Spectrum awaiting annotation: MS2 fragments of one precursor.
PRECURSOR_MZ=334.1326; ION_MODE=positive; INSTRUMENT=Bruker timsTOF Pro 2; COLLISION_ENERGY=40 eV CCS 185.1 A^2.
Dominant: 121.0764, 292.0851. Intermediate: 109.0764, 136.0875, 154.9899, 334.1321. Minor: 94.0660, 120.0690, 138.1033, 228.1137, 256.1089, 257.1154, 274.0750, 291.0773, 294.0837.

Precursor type [M+H]+; M(neutral) = 334.1326 - 1.0073 = 333.1253 Da.
Of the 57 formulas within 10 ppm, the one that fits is C17H20ClN3O2 (+2.8 ppm, RDBE 9).
Subformula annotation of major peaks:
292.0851 C14H15ClN3O2+, loss of propene (C3H6)
291.0773 C14H14ClN3O2+, loss of C3H7
256.1089 C14H14N3O2+, loss of C3H7Cl
154.9899 C7H4ClO2+, loss of C10H17N3
136.0875 C7H10N3+, loss of C10H11ClO2
121.0764 C7H9N2+, loss of C10H12ClNO2
109.0764 C6H9N2+, loss of C11H12ClNO2
Structural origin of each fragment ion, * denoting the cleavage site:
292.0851 *Oc1cccc(C(=O)NCc2cnc3n2CCC3)c1Cl
291.0773 *Oc1cccc(C(=O)NCc2cnc3n2CCC3)c1Cl
256.1089 *Oc1cccc(C(=O)NCc2cnc3n2CCC3)c1*
154.9899 *Oc1cccc(C(*)=O)c1Cl
The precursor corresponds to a C17H20ClN3O2 species with structure c12ncc(CNC(=O)c3cccc(OC(C)C)c3Cl)n1CCC2.
